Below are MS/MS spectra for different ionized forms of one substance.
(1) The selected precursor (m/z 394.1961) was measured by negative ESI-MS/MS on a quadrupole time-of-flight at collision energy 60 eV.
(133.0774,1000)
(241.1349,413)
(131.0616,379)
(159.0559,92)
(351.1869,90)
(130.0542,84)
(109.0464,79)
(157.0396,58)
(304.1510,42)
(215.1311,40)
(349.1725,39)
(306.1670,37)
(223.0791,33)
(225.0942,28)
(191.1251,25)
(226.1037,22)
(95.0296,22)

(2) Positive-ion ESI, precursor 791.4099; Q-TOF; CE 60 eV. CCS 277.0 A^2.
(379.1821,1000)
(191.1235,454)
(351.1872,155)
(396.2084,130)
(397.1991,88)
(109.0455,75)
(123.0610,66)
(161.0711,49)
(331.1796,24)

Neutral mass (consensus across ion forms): 395.2034 from 394.1961 as [M-H]-; 395.2013 from 791.4099 as [2M+H]+
What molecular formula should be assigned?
C23H26FN3O2
Major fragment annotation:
from the [M-H]- precursor, 351.1869 C22H24FN2O-, 241.1349 C15H17N2O-, 159.0559 C9H7N2O-, 133.0774 C8H9N2-, 131.0616 C8H7N2-
Any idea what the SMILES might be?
NC(=O)N1CCc2ccc(NC(=O)C3(Cc4cccc(F)c4)CCCCC3)cc21
